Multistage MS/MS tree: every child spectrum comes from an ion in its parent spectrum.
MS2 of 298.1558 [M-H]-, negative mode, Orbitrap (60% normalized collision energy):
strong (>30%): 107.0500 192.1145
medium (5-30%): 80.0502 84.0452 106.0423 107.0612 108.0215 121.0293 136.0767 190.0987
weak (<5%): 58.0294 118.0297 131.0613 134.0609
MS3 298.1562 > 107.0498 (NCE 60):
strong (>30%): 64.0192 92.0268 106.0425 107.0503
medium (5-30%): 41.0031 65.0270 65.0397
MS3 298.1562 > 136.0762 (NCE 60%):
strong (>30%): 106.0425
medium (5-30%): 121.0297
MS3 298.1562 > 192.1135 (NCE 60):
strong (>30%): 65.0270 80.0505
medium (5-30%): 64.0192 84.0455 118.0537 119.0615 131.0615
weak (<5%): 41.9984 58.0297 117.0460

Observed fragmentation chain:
C17H20N3O2- -(C10H13N3O)-> C7H7O-
C17H20N3O2- -(C9H10N2O)-> C8H10NO-
C17H20N3O2- -(C7H6O)-> C10H14N3O-
Q: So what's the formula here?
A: C17H21N3O2
Q: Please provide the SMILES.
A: C1CC(C(=O)N(C)Cc2cccc(O)c2)Cc2c1cnn2C
